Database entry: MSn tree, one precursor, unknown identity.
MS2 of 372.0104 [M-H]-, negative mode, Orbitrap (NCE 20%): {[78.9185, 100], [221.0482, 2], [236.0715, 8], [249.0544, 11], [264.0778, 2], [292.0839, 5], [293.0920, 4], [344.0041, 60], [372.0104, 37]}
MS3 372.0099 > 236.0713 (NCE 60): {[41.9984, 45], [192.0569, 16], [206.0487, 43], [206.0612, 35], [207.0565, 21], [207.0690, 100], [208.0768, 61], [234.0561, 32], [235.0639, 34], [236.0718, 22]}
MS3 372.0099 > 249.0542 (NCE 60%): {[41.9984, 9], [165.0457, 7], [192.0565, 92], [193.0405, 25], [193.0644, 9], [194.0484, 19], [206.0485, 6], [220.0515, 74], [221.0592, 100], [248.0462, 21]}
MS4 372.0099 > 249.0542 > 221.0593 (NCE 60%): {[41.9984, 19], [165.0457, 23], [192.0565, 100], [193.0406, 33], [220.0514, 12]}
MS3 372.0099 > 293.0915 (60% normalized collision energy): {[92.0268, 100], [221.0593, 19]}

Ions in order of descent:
C15H11BrN5O2- -(Br)-> C15H11N5O2-
1. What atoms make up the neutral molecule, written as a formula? C15H12BrN5O2
2. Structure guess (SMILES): COc1ccc(Br)c(C(=O)Nc2cccc(-c3nn[nH]n3)c2)c1
